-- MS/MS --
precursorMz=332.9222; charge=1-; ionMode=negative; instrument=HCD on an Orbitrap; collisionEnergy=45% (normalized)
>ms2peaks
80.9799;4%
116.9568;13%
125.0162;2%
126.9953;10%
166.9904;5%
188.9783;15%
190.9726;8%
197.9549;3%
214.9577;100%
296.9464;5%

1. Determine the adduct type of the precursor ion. [M-H]-
2. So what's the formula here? C12H8Cl2O3S2
3. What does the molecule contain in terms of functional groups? ketone, benzene ring, thiophene, aryl chloride
4. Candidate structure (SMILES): O=C(CS(=O)(=O)c1ccc(Cl)cc1)c1ccc(Cl)s1
5. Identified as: 2-[(4-chlorophenyl)sulfonyl]-1-(5-chloro-2-thienyl)ethanone
